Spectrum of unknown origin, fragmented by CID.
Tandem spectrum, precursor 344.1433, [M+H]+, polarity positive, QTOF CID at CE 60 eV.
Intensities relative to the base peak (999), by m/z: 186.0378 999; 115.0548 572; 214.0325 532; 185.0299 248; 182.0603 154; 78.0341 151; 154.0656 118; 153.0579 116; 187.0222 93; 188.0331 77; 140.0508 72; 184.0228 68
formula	C18H21N3O2S
smiles	c1ccnc(Sc2ccccc2)c1C(=O)N(CC)CC(=O)NCC
